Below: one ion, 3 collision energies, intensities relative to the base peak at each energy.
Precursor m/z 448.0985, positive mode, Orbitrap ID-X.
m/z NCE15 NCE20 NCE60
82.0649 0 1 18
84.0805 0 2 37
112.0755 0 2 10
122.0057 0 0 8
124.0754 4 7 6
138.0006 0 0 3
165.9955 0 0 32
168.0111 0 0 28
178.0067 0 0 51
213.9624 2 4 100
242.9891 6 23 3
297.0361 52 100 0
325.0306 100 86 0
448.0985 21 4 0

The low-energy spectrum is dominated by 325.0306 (C13H13N2O4S2+), the high-energy spectrum by 213.9624 (C7H4NO3S2+).
1. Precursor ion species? [M+H]+
2. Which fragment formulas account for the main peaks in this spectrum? 325.0306 C13H13N2O4S2+, 297.0361 C12H13N2O3S2+, 242.9891 C8H7N2O3S2+, 213.9624 C7H4NO3S2+, 84.0805 C5H10N+, 82.0649 C5H8N+
3. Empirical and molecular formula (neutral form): C20H21N3O5S2
4. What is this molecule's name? N-(3-methoxyphenyl)-1-[(2-oxo-2,3-dihydro-1,3-benzothiazol-6-yl)sulfonyl]piperidine-4-carboxamide
5. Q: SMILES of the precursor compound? COc1cccc(NC(=O)C2CCN(S(=O)(=O)c3ccc4[nH]c(=O)sc4c3)CC2)c1
